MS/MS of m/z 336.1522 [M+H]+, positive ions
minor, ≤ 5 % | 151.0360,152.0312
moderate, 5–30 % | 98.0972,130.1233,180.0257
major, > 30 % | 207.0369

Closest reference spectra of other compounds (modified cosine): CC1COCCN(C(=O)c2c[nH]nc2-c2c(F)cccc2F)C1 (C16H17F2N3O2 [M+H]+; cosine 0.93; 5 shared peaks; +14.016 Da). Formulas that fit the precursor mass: C8H21F3N7O2P (+0.8 ppm), C17H19F2N3O2 (+1.2 ppm), C10H24F2N3O5P (+8.2 ppm); 46 CHNOPSFCl formulas within 10 ppm. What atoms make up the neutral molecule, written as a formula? C17H19F2N3O2. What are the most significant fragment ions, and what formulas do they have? 207.0369 C10H5F2N2O+; 130.1233 C7H16NO+; 98.0972 C6H12N+. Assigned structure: COCC1(C)CCN(C(=O)c2c[nH]nc2-c2c(F)cccc2F)C1. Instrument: Bruker timsTOF Pro 2. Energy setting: 40 eV. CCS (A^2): 172.8.
